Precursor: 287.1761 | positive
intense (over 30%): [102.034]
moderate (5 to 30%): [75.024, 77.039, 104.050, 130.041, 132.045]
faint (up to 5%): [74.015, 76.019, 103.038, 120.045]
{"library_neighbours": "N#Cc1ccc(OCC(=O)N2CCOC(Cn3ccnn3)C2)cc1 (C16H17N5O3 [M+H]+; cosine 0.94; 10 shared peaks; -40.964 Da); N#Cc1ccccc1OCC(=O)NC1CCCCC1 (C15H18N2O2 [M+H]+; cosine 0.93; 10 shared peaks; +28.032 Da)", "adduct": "[M+H]+", "neutral_mass": "286.1681", "candidate_formulas": "C17H22N2O2 (+2.4 ppm), C15H27O3P (-3.3 ppm), C7H23FN8OS (-4.0 ppm); 16 CHNOPSFCl formulas within 10 ppm", "formula": "C17H22N2O2", "fragments": "132.045 C8H6NO+; 104.050 C7H6N+; 102.034 C7H4N+; 77.039 C6H5+; 75.024 C6H3+", "smiles": "N#Cc1cccc(OCC(=O)NC2CCCCCCC2)c1", "instrument": "Bruker timsTOF Pro 2", "collision_energy": "60 eV", "ccs": "180.5"}
